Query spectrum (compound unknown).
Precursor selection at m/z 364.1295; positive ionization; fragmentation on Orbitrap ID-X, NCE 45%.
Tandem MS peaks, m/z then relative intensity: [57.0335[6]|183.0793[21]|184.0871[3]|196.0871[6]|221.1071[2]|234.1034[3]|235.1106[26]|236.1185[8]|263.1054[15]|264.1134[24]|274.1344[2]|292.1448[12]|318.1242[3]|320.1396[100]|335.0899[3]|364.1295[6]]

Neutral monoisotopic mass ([M+H]+): 364.1295 - 1.0073 = 363.1222 Da
Within 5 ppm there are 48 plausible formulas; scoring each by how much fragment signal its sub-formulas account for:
C11H19FN7O4P +0.6 ppm, 92%
C20H17N3O4 +0.9 ppm, 100%
C12H18F5N3O4 +1.3 ppm, 95%
C10H15F2N9O4 +2.0 ppm, 100%
C15H18ClN7O2 +3.2 ppm, 91%
Tied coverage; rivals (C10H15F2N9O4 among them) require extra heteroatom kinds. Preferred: C20H17N3O4, +0.9 ppm, RDBE 14.
Given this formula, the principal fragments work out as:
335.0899 C18H13N3O4+, loss of C2H5
320.1396 C19H18N3O2+, loss of carbon dioxide (CO2)
318.1242 C19H16N3O2+, loss of formic acid (or H2O + CO) (CH2O2)
292.1448 C18H18N3O+, loss of C2O3
264.1134 C16H14N3O+, loss of C4H4O3
236.1185 C15H14N3+, loss of C5H4O4
57.0335 C3H5O+, loss of C17H13N3O3
For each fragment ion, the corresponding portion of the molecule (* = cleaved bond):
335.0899 *C1(O)C(=O)OCc2c1cc1n(c2=O)Cc2cc3c(N)cccc3nc2-1
320.1396 *Cc1c(C(*)(O)CC)cc2n(c1=O)Cc1cc3c(N)cccc3nc1-2
318.1242 *Cc1c(C(*)(O)CC)cc2n(c1=O)Cc1cc3c(N)cccc3nc1-2
264.1134 *Cc1c(*)cc2n(c1=O)Cc1cc3c(N)cccc3nc1-2
Identify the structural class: Alkaloids and derivatives / Camptothecins
Annotated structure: 9-Aminocamptothecin (C20H17N3O4), CCC1(O)C(=O)OCc2c1cc1n(c2=O)Cc2cc3c(N)cccc3nc2-1
